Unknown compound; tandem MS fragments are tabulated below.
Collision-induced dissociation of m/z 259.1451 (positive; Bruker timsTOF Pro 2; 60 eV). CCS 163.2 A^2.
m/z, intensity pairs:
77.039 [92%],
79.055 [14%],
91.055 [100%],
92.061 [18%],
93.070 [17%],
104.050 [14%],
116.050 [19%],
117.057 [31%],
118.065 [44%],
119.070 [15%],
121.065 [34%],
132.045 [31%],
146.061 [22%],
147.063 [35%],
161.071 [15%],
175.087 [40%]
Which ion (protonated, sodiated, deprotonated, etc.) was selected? [M+H]+
Exact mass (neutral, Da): 258.1368
Identify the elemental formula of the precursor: C15H19N2O2+
Label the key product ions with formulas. 175.087 C10H11N2O+; 132.045 C8H6NO+; 118.065 C8H8N+; 117.057 C8H7N+; 77.039 C6H5+
Which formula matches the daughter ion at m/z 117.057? C8H7N+
Which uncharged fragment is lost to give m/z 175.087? C5H8O
Fingerprint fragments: 77.039 = phenyl
What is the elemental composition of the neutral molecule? C15H18N2O2
Calc. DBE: 8
Substructure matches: alcohol; aniline nitrogen; benzene ring; pyrrolidine
Which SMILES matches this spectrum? Cc1cc(C)c2oc(N3CC(O)C4(CC4)C3)nc2c1
